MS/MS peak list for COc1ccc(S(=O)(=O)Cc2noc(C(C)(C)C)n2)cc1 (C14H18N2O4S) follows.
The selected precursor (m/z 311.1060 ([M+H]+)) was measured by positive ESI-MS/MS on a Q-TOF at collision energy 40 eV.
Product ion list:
77.039 (5) = C6H5+
78.047 (21) = C6H6+
91.055 (9) = C7H7+
108.057 (100) = C7H8O+
119.060 (5) = C7H7N2+
120.068 (11) = C7H8N2+
121.066 (15)
127.022 (4) = C6H7OS+
132.068 (16)
136.076 (22)
139.087 (8) = C7H11N2O+
140.095 (41) = C7H12N2O+
146.060 (6)
148.064 (49)
155.016 (53) = C7H7O2S+
163.087 (28)
